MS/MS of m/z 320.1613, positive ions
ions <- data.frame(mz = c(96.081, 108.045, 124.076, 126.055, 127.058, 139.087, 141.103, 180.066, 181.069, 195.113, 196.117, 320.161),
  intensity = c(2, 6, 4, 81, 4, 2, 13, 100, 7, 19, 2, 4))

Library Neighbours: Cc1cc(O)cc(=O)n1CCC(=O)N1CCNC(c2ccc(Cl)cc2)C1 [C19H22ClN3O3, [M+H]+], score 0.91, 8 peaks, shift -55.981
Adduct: [M+H]+
Candidate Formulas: C11H24F3N3O2S (-0.3 ppm), C16H21N3O4 (+2.6 ppm), C14H26FN3S2 (-3.7 ppm), C10H23F2N3O6 (-4.6 ppm), C16H24ClF2NO (+8.1 ppm); 30 CHNOPSFCl formulas within 10 ppm
Formula: C16H21N3O4
Fragments: 195.113 C10H15N2O2+, 180.066 C9H10NO3+, 141.103 C7H13N2O+, 126.055 C6H8NO2+, 108.045 C6H6NO+
Rdbe: 8
Smiles: Cc1cc(O)cc(=O)n1CCC(=O)N1CCCC2C(=O)NCC21
Instrument: Bruker timsTOF Pro 2
Collision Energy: stepped 20/40/60 eV
Ccs: 179.0
